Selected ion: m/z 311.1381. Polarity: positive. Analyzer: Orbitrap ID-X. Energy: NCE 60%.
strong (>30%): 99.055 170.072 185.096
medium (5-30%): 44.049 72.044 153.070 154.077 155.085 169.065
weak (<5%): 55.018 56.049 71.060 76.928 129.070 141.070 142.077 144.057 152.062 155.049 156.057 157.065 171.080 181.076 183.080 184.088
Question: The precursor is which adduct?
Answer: [M+H]+
Question: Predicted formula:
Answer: C18H18N2O3
Question: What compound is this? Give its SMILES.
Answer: COc1ccc2cc(C(C)C(=O)Nc3cc(C)on3)ccc2c1
